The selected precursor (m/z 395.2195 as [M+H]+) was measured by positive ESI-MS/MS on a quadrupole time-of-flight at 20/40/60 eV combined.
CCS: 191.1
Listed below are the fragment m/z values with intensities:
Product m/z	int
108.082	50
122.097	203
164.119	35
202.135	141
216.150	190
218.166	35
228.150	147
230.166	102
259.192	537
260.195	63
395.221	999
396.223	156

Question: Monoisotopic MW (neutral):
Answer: 394.2117
Question: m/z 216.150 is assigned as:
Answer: C13H18N3+
Question: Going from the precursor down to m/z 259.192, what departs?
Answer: C6H4N2O2
Question: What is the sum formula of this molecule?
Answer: C21H26N6O2
Question: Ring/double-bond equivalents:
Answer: 12
Question: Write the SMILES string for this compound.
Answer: c1coc(-c2noc(CN3CCC4(CC3)CC4c3nnc4n3CCCCC4)n2)c1
